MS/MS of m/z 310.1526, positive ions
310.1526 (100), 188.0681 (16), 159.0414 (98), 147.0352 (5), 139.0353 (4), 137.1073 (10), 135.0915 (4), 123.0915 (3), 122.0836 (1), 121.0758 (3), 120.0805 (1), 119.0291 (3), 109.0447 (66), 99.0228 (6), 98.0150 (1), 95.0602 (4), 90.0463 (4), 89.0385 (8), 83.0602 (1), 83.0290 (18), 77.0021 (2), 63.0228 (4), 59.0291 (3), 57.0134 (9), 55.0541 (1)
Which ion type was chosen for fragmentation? [M+H]+
Formula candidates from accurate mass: C16H18F3N3 (+0.1 ppm), C12H24ClN3O4 (-0.7 ppm), C14H15N9 (+0.9 ppm), C11H24FN5S2 (-1.3 ppm), C10H20FN5O5 (+1.5 ppm); 9 CHNOPSFCl formulas within 5 ppm
Suggest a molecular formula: C16H18F3N3
Structure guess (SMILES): Cc1cnn(CC2CN(Cc3ccc(C(F)(F)F)cc3)C2)c1
Instrument: Orbitrap ID-X, MSn scans merged into one pseudo-MS2
Energy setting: NCE 20/40/45/60 merged
